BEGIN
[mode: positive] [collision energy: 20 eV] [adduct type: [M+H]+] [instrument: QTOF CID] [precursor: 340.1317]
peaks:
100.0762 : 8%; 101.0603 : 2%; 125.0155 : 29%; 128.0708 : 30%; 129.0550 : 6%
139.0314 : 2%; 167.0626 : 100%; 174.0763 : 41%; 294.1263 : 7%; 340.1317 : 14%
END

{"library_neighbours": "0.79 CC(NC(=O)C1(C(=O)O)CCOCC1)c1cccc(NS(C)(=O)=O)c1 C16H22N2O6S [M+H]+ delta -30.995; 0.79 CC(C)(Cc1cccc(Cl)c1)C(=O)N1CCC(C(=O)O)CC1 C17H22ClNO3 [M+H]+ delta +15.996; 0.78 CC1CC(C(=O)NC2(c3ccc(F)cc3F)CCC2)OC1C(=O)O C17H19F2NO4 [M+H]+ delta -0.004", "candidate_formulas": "C14H23ClFNO5 (-1.3 ppm), C17H22ClNO4 (+2.0 ppm), C13H18FN7OS (-9.8 ppm); 60 CHNOPSFCl formulas within 10 ppm", "formula": "C17H22ClNO4", "rdbe": "7", "smiles": "CC(C)C(NC(=O)C1CC(C)C(C(=O)O)O1)c1ccc(Cl)cc1", "name": "rac-(2R,3R,5R)-5-{[1-(4-chlorophenyl)-2-methylpropyl]carbamoyl}-3-methyloxolane-2-carboxylic acid"}
